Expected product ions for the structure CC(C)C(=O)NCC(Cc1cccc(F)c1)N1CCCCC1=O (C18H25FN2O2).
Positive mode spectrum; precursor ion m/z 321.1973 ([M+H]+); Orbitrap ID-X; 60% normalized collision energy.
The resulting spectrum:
135.060, 100 | 234.129, 65 | 233.145, 58 | 100.075, 51 | 123.091, 46 | 109.044, 14 | 82.065, 10 | 56.049, 9
